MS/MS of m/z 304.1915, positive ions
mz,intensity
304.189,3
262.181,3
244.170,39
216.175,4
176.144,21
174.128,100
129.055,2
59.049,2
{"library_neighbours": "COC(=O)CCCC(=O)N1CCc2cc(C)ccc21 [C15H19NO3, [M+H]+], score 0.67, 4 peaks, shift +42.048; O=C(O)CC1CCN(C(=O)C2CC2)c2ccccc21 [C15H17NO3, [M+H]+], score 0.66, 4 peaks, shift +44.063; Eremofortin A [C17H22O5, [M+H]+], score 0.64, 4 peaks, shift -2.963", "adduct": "[M+H]+", "formula": "C18H25NO3", "rdbe": "7", "groups": "ester, amide, benzene ring", "smiles": "CC(=O)OC(C)(C)C(=O)N1CCCCC(c2ccccc2)C1", "instrument": "Orbitrap ID-X", "collision_energy": "15% (normalized)"}
